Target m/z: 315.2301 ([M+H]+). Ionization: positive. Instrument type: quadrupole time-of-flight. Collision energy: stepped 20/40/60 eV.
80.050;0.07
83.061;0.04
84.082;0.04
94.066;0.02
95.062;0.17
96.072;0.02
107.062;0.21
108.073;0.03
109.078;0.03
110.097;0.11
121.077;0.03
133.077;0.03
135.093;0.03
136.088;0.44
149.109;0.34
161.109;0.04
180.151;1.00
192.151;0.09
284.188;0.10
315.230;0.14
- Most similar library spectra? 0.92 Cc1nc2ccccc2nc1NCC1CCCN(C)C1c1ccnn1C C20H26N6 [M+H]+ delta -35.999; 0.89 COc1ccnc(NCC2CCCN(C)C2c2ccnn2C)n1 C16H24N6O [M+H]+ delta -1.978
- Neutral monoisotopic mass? 314.2219
- Which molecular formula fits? C17H26N6
- Product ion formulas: 180.151 C10H18N3+, 149.109 C9H13N2+, 136.088 C7H10N3+
- Calc. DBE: 8
- Output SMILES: Cc1cnc(C)c(NCC2CCCN(C)C2c2ccnn2C)n1
